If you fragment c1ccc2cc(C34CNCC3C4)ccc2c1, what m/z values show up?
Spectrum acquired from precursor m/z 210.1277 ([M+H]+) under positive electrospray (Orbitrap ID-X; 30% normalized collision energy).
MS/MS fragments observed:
Big peaks: 169.089 [C12H11N+] | Mid-size peaks: 82.065 [C5H8N+], 141.070 [C11H9+], 168.081 [C12H10N+], 178.078 [C14H10+], 193.102 [C15H13+], 210.128 [C15H16N+] | Small peaks: 165.070 [C13H9+], 167.086 [C13H11+], 181.102 [C14H13+]
